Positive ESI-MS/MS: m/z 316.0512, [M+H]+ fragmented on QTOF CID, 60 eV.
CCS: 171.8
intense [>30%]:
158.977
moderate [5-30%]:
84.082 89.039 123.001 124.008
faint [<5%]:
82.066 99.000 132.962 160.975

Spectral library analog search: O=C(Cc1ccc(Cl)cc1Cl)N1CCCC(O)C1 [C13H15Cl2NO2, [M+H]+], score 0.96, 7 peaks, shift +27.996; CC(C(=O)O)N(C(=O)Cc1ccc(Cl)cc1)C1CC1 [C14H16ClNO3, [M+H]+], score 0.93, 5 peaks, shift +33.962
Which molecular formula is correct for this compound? C14H15Cl2NO3
Annotated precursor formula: C14H16Cl2NO3+
Exercise: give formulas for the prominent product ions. 158.977 C7H5Cl2+, 124.008 C7H5Cl+, 123.001 C7H4Cl+, 89.039 C7H5+, 84.082 C5H10N+
Candidate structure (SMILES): CC1(C(=O)O)CCN(C(=O)Cc2ccc(Cl)c(Cl)c2)C1
